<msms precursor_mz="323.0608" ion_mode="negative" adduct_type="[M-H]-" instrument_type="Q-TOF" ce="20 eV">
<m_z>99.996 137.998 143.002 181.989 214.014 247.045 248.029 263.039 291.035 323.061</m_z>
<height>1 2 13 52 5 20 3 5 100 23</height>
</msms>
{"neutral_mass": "324.0677", "precursor_ion": "C15H13ClFN2O3-", "fragments": "291.035 C14H9ClFN2O2-, 247.045 C13H9ClFN2-, 214.014 C8H7ClN2O3-, 181.989 C7H3ClN2O2-, 143.002 C5H4ClN2O-", "neutral_losses": "CH4O (methanol) to 291.035", "formula": "C15H14ClFN2O3", "rdbe": "9", "groups": "ester, amide, methoxy, benzene ring, aryl fluoride, aryl chloride", "smiles": "COC(=O)C(Cc1ccc(F)cc1)NC(=O)c1cc(Cl)c[nH]1"}
